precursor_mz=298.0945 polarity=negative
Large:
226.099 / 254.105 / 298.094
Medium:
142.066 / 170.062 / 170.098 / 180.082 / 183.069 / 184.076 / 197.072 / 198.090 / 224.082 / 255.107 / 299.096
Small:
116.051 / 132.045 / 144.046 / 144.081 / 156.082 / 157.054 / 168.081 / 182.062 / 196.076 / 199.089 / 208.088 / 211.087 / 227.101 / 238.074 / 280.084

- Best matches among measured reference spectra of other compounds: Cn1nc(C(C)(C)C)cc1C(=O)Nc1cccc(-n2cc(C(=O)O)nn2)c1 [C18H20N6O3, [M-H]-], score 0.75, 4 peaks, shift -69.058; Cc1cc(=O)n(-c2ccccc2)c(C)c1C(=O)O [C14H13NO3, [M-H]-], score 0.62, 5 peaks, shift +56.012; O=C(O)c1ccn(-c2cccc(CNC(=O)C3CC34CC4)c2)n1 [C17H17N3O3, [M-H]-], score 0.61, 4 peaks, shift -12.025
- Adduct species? [M-H]-
- Anyone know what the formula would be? C14H13N5O3
- Major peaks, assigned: 254.105 C13H12N5O-; 183.069 C10H7N4-; 170.098 C12H12N-; 170.062 C11H8NO-; 144.046 C9H6NO-; 142.066 C10H8N-
- Compound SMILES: C(CC12CCC(=O)N1c1ccccc1-c1nnnn12)C(=O)O
- Instrument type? Bruker timsTOF Pro 2
- Energy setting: 20 eV
- Collision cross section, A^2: 164.6
